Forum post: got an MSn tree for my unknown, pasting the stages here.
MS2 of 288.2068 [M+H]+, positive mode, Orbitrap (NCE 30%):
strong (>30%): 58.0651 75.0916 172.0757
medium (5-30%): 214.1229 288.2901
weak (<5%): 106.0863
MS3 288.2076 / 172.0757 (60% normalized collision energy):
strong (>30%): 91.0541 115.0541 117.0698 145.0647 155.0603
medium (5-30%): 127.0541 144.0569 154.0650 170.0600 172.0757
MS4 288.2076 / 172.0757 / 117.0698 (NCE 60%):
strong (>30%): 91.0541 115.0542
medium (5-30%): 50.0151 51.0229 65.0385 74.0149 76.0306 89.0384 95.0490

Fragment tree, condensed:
C17H26N3O+, minus C6H16N2 gives C11H10NO+, minus C2HNO gives C9H9+
1. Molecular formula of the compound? C17H25N3O
2. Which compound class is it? Organoheterocyclic compounds > Pyrroles > Substituted pyrroles
3. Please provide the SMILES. CC(C)Oc1ccc(-c2c[nH]cc2CN(C)CCN)cc1
